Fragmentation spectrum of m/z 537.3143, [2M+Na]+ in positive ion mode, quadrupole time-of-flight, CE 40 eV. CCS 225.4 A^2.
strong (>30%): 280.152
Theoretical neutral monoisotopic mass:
257.1627
Determine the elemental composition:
C13H23NO4
Peak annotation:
280.152 C13H23NNaO4+
